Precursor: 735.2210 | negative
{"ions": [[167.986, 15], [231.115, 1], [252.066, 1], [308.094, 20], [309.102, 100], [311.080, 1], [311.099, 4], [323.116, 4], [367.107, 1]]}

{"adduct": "[2M-H]-", "formula": "C17H21ClN2O5", "precursor_ion": "C34H41Cl2N4O10-", "groups": "carboxylic acid, amide, benzene ring, piperidine, aryl chloride", "name": "2-[2-chloro-4-(1-propanoylpiperidine-2-amido)phenoxy]acetic acid", "smiles": "CCC(=O)N1CCCCC1C(=O)Nc1ccc(OCC(=O)O)c(Cl)c1", "instrument": "Bruker timsTOF Pro 2", "collision_energy": "60 eV", "ccs": "253.1"}
